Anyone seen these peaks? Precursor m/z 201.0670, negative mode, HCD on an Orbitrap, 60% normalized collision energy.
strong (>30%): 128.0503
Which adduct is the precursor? [M-H]-
Formula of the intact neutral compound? C11H10N2O2
Precursor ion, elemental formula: C11H9N2O2-
Hydrogen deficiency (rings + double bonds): 8
2D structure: O=C(O)Cc1cnn(-c2ccccc2)c1
